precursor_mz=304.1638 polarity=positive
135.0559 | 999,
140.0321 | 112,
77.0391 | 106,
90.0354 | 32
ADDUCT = [M+H]+
FORMULA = C14H20F3N3O
FRAGMENTS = 140.0321 C4H5F3NO+, 135.0559 C7H7N2O+
GROUPS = amide, pyrazole, trifluoromethyl
SMILES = CN(CC(F)(F)F)C(=O)c1cc(C2CC2)n(C(C)(C)C)n1
INSTRUMENT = Bruker timsTOF Pro 2
COLLISION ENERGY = 40 eV
CCS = 168.7
